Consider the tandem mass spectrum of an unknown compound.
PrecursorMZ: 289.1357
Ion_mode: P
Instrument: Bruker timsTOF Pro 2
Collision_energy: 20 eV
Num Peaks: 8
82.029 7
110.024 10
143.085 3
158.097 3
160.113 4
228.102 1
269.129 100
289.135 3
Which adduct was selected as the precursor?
[M+H]+
Parent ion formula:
C16H18FN2O2+
Assign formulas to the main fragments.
269.129 C16H17N2O2+, 158.097 C11H12N+, 110.024 C5H4NO2+, 82.029 C4H4NO+
Which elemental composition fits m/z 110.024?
C5H4NO2+
Which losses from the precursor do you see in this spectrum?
FH (hydrogen fluoride) to 269.129
Formula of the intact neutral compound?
C16H17FN2O2
rdbe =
9
Enter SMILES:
Cc1cc(C(=O)N2CCC(F)(c3ccccc3C)C2)on1
Common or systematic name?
5-[3-fluoro-3-(2-methylphenyl)pyrrolidine-1-carbonyl]-3-methyl-1,2-oxazole
